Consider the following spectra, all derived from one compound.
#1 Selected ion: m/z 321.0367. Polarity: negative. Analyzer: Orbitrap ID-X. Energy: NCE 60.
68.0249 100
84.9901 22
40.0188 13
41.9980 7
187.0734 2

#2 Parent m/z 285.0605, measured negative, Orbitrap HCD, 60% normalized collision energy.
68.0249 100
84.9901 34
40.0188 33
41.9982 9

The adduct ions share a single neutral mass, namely 286.0673 from 321.0367 as [M+Cl]-; 286.0678 from 285.0605 as [M-H]-.
Question: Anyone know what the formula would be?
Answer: C11H9F3N4O2
Question: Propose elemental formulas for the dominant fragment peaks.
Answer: from the [M-H]- precursor, 84.9901 CF3O-; 68.0249 C2H2N3-; 41.9982 CNO-; 40.0188 C2H2N-
Question: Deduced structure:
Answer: O=C(NCc1ccc(OC(F)(F)F)cc1)c1cn[nH]n1
